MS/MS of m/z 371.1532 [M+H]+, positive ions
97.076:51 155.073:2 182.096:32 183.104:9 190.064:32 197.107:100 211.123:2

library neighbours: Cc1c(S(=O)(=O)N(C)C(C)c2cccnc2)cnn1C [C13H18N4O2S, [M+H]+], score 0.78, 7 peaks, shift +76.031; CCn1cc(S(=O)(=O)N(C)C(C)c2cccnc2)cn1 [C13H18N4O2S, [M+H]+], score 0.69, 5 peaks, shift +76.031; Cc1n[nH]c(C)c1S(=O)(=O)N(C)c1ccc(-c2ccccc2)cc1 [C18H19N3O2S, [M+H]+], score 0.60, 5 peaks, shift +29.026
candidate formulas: C19H22N4O2S (-1.1 ppm), C14H25F2N2O5P (-2.7 ppm), C16H28F2O3S2 (+3.1 ppm); 44 CHNOPSFCl formulas within 5 ppm
formula: C19H22N4O2S
fragments: 197.107 C13H13N2+, 190.064 C6H12N3O2S+, 97.076 C5H9N2+
smiles: c1nn(C)c(S(=O)(=O)N(C)C(C)c2cccc(-c3ccncc3)c2)c1C
instrument: Orbitrap ID-X
collision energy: NCE 45%
